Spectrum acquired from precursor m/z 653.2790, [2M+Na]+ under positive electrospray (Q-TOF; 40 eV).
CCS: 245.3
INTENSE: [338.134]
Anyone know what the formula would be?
C16H20F3NO2
What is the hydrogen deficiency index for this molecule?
6
